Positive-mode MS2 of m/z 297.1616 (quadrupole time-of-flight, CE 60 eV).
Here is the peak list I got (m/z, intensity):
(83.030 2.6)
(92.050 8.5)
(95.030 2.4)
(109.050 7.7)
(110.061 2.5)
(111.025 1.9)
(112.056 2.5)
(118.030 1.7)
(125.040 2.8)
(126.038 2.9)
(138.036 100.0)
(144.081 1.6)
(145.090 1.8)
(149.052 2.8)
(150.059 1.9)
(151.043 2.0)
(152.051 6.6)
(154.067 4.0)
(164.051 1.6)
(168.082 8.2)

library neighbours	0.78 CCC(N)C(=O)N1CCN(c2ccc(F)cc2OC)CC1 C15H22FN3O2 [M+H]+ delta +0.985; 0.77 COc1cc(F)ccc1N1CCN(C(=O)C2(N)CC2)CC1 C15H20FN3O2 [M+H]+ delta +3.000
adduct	[M+H]+
neutral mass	296.1536
formula	C15H21FN2O3
precursor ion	C15H22FN2O3+
rdbe	6
smiles	COc1cccc(F)c1N1CCN(C(=O)C(C)(C)O)CC1
name	1-[4-(2-fluoro-6-methoxyphenyl)piperazin-1-yl]-2-hydroxy-2-methylpropan-1-one
